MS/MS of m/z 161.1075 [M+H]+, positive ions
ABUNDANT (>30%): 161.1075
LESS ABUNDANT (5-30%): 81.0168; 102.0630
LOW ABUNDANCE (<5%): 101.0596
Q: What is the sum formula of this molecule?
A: C10H12N2
Q: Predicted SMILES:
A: c1cccc(CC2=NCCN2)c1
Q: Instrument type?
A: Orbitrap ID-X
Q: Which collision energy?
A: NCE 20
